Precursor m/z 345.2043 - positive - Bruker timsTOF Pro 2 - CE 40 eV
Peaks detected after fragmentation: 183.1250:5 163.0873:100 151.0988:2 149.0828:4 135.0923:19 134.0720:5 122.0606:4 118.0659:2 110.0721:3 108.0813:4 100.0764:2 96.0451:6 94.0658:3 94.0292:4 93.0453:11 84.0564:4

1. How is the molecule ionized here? [M+H]+
2. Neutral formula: C17H24N6O2
3. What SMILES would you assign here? COC1CC(c2nc(C)n[nH]2)N(C(=O)c2cnc(C(C)C)nc2C)C1
